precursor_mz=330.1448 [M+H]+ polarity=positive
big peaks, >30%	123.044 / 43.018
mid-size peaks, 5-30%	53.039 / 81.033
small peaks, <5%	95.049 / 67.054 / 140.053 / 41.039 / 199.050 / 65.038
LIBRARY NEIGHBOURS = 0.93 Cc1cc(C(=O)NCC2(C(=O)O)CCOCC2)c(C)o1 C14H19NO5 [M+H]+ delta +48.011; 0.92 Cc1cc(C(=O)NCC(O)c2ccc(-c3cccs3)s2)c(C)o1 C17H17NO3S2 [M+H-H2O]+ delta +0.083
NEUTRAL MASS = 329.1376
FORMULA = C17H19N3O4
PRECURSOR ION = C17H20N3O4+
SMILES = c1ccnc(C(=O)N2CCN(C(=O)c3cc(C)oc3C)CC2)c1O
INSTRUMENT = Orbitrap ID-X, MSn scans merged into one pseudo-MS2
COLLISION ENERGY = stepped or merged NCE 20/30/40/60
